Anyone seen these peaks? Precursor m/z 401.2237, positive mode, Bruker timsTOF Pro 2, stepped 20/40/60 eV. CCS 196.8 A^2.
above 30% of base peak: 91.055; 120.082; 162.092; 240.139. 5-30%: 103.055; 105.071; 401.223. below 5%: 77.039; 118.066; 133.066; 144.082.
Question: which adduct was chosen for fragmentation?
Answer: [M+H]+
Question: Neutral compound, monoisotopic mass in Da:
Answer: 400.2151
Question: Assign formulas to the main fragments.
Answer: 240.139 C16H18NO+, 162.092 C10H12NO+, 144.082 C10H10N+, 133.066 C9H9O+, 120.082 C8H10N+, 105.071 C8H9+, 103.055 C8H7+, 91.055 C7H7+
Question: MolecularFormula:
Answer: C26H28N2O2
Question: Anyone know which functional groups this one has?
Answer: amide; benzene ring
Question: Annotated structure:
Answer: CC(=O)Nc1cccc(C(C)N(Cc2ccccc2)C(=O)CCc2ccccc2)c1
